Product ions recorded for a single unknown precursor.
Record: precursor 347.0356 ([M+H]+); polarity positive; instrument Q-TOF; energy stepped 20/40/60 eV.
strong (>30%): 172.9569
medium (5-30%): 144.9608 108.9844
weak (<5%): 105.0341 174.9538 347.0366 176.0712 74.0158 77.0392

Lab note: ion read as [M+H]+, so M = 347.0356 - 1.0073 = 346.0283 Da.
Accurate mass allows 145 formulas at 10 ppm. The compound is C17H12Cl2N2O2 (+2.1 ppm, 12 rings plus double bonds).
Identify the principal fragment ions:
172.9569 C7H3Cl2O+, loss of C10H10N2O
144.9608 C6H3Cl2+, loss of C11H10N2O2
108.9844 C6H2Cl+, loss of C11H11ClN2O2
105.0341 C7H5O+, loss of C10H8Cl2N2O; benzoyl
Substructure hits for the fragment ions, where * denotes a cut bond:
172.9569 *C(=O)c1ccc(Cl)cc1Cl
144.9608 *c1ccc(Cl)cc1Cl
Identity: 2,4-dichloro-N-(3-methyl-5-phenyl-1,2-oxazol-4-yl)benzamide, C17H12Cl2N2O2, structure Cc1noc(-c2ccccc2)c1NC(=O)c1ccc(Cl)cc1Cl.
